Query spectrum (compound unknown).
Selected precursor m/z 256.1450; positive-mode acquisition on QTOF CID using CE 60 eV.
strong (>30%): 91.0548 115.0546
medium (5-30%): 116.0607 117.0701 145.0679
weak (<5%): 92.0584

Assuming [M+H]+, subtracting the adduct gives 256.1450 - 1.0073 = 255.1377 Da for the neutral.
Against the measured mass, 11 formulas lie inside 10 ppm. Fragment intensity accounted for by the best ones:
C15H17N3O +2.2 ppm, 94%
C12H18FN3O2 -2.3 ppm, 54%
C13H22NO2P -4.3 ppm, 47%
C14H22ClNO -5.0 ppm, 27%
C8H14FN9 +8.2 ppm, 94%
Equally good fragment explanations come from C15H17N3O and C8H14FN9. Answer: C15H17N3O, with +2.2 ppm error and RDBE 9.
So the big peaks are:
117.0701 C9H9+, loss of C6H9N3O
115.0546 C9H7+, loss of C6H11N3O
91.0548 C7H7+, loss of C8H11N3O; benzyl/tropylium
Structural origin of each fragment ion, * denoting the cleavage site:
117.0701 *c1ccc2c(c1)CCC2
115.0546 *c1ccc2c(c1)CCC2
Spectrum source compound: Cc1n[nH]c(C)c1NC(=O)c1ccc2c(c1)CCC2, C15H17N3O.
